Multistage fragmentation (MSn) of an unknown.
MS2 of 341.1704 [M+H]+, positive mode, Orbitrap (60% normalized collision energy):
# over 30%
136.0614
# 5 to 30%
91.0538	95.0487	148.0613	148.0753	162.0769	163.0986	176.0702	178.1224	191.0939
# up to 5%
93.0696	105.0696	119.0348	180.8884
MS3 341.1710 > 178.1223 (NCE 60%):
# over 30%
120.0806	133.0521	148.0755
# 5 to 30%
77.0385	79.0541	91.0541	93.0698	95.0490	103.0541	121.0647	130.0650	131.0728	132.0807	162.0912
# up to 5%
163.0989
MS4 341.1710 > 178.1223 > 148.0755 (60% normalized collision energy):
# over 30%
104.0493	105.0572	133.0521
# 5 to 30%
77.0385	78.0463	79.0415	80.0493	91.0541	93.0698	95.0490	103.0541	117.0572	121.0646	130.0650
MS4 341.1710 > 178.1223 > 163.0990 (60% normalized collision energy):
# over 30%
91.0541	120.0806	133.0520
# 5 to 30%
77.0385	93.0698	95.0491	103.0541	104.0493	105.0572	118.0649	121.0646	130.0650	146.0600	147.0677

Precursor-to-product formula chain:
C17H21N6O2+ -(C6H5N5O)-> C11H16NO+ -(C2H6)-> C9H10NO+
C17H21N6O2+ -(C6H5N5O)-> C11H16NO+ -(CH3)-> C10H13NO+
Molecular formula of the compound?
C17H20N6O2
Structure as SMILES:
CC(C(=O)Nc1ccc(C)c(OC)c1C)n1cnc2c(N)ncnc21
